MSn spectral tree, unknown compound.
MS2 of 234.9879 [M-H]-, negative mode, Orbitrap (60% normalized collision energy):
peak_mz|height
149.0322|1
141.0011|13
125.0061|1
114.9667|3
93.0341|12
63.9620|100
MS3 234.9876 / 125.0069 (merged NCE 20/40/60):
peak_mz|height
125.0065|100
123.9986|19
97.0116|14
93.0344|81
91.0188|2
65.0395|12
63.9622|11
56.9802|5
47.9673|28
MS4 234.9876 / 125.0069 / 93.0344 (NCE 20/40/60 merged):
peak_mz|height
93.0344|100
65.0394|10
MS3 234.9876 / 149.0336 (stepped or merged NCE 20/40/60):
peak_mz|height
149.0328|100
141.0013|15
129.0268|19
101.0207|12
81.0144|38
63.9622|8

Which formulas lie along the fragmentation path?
C8H5F2O4S-, minus C2F2O3 gives C6H5OS-, minus S gives C6H5O-
State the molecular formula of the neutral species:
C8H6F2O4S
Resolved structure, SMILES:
O=C(O)c1ccccc1S(=O)(=O)C(F)F
